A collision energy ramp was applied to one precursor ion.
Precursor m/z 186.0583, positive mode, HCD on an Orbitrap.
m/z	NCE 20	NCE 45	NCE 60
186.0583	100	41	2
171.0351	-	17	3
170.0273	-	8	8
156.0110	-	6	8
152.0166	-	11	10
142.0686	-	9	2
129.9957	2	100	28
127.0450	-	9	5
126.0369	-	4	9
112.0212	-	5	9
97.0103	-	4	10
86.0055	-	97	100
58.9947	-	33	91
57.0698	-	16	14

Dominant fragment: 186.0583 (C8H12NO2S+) at low energy, 86.0055 (C3H4NS+) at high energy.
{"adduct": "[M+H]+", "formula": "C8H11NO2S", "smiles": "CC(C)(C)c1ncsc1C(=O)O"}
